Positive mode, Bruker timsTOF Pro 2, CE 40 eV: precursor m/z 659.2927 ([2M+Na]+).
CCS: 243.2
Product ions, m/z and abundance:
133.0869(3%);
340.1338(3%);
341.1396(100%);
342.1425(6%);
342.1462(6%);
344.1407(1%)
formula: C16H22N4OS
precursor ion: C32H44N8NaO2S2+
groups: amide, piperidine, thiophene, pyrimidine
smiles: Cc1sc2ncnc(N3CCC(C(=O)N(C)C)CC3)c2c1C
